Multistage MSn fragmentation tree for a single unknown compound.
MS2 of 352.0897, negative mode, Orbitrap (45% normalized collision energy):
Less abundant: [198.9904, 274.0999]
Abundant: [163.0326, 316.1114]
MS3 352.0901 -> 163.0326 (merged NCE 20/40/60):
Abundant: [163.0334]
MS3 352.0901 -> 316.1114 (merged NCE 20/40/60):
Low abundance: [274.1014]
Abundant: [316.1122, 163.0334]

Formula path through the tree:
C16H19ClN3O2S- -(ClH)-> C16H18N3O2S-
{"adduct": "[M+Cl]-", "formula": "C16H19N3O2S", "smiles": "CC(=O)N1CCC(C(=O)Nc2nc3c(C)cccc3s2)CC1"}
